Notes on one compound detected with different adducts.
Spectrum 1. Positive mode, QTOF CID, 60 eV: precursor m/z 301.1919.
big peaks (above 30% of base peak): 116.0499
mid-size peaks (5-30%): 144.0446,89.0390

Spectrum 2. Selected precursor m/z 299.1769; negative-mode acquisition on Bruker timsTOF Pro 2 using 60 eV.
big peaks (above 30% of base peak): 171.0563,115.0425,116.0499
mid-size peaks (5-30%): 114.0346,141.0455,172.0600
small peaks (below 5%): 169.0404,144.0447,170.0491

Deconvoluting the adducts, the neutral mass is 300.1846 from 301.1919 as [M+H]+; 300.1842 from 299.1769 as [M-H]-.
What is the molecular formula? C18H24N2O2. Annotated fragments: from the [M-H]- precursor, 171.0563 C10H7N2O-, 141.0455 C9H5N2-, 116.0499 C8H6N-, 115.0425 C8H5N-, 114.0346 C8H4N-. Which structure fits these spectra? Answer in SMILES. O=C(NCC1(CCO)CCCCC1)c1ccc2cc[nH]c2c1.
